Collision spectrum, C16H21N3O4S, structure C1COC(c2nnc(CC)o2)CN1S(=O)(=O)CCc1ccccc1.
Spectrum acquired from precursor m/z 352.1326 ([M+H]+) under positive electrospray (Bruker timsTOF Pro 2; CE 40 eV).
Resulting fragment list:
m/z 77.040/73[C6H5+]  79.055/76[C6H7+]  99.056/23[C4H7N2O+]  103.055/88[C8H7+]  105.071/999[C8H9+]
